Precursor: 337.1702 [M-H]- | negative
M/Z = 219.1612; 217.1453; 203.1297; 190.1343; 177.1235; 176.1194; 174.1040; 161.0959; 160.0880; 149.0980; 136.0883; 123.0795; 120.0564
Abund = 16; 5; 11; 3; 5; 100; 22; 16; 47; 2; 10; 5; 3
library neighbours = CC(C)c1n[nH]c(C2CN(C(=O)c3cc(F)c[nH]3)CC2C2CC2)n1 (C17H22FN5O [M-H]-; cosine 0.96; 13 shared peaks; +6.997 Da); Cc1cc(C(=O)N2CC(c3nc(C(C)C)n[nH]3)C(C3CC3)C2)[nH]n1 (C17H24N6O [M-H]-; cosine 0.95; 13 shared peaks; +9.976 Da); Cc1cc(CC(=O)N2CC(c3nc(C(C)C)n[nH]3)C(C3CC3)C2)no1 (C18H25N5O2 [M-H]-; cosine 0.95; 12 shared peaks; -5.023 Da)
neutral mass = 338.1776
formula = C16H26N4O2S
fragments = 219.1612 C12H19N4-, 217.1453 C12H17N4-, 203.1297 C11H15N4-, 176.1194 C10H14N3-, 174.1040 C10H12N3-, 160.0880 C9H10N3-, 136.0883 C7H10N3-, 120.0564 C6H6N3-
smiles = C(=C)CCS(=O)(=O)N1CC(c2nc(C(C)C)n[nH]2)C(C2CC2)C1
instrument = Bruker timsTOF Pro 2
collision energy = 60 eV
ccs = 191.3
